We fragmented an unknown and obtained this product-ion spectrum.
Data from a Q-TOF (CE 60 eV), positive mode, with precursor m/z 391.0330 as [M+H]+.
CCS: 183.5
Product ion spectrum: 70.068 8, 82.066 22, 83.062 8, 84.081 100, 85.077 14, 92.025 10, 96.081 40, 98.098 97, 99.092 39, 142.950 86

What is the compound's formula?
C14H19BrN2O4S
Predicted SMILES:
CN1CCCC(N(C)S(=O)(=O)c2ccc(C(=O)O)cc2Br)C1
